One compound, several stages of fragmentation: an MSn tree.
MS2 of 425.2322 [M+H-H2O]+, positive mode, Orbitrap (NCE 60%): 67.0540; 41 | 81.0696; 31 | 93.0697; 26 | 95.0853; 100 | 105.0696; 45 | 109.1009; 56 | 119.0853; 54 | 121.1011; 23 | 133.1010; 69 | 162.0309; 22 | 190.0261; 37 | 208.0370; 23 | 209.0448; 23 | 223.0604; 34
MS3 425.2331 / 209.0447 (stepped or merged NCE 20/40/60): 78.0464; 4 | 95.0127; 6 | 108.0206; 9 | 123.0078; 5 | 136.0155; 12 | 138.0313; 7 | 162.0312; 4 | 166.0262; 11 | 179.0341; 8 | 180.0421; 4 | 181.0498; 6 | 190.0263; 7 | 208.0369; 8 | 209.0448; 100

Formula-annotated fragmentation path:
C26H33O5+, minus C16H24 gives C10H9O5+
formula: C26H34O6
class: Coumarins and derivatives
np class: Shikimates and Phenylpropanoids > Coumarins > Simple coumarins
smiles: COc1cc2ccc(=O)oc2c(OC)c1OCC1C(C)=CCC2C(C)(C)C(O)CCC12C
